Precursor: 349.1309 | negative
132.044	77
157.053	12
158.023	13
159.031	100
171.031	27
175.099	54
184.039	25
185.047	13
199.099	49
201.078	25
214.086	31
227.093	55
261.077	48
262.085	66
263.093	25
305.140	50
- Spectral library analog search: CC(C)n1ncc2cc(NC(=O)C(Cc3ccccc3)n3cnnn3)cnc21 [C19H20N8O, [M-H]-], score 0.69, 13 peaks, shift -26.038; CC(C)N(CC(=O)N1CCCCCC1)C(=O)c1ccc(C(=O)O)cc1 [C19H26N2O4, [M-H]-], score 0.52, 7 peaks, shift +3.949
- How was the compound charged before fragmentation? [M-H]-
- Molecule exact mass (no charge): 350.1379
- Formula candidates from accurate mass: C19H18N4O3 (+0.8 ppm), C14H27ClF3O2P (-2.1 ppm), C9H25ClFN6O3P (-4.7 ppm), C10H25Cl2FN6O2 (-5.2 ppm), C19H21ClF2N2 (+5.8 ppm); 76 CHNOPSFCl formulas within 10 ppm
- Molecular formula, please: C19H18N4O3
- Fragmentation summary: 305.140 C18H17N4O-, 227.093 C12H11N4O-, 175.099 C9H11N4-, 159.031 C7H3N4O-, 132.044 C8H6NO-
- functional_groups: lactone; amide; benzene ring; pyridine; pyrazole
- Inferred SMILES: CC(C)n1ncc2cc(NC(=O)C3Cc4ccccc4C(=O)O3)cnc21
- Which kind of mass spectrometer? Bruker timsTOF Pro 2
- Collision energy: 40 eV
- Collision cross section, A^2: 212.6
